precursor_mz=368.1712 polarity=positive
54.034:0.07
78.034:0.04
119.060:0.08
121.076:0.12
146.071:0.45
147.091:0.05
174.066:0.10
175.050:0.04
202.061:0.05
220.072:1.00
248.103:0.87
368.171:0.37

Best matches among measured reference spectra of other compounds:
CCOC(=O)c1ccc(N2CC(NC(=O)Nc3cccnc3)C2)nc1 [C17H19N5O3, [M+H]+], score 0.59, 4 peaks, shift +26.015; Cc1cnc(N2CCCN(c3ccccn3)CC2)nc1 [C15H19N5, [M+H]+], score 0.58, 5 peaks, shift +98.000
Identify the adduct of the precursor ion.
[M+H]+
Formula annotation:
C19H21N5O3
Q: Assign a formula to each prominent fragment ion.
248.103 C12H14N3O3+, 220.072 C10H10N3O3+, 146.071 C8H8N3+
What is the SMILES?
n1cnc(N2CCN(c3ccccn3)CC2)c2c(C(=O)OCC)c(C)oc12
What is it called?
ETHYL 6-METHYL-4-[4-(PYRIDIN-2-YL)PIPERAZIN-1-YL]FURO[2,3-D]PYRIMIDINE-5-CARBOXYLATE
Which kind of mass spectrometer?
Orbitrap ID-X, MSn scans merged into one pseudo-MS2
Which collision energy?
NCE 20/30/40/60 merged
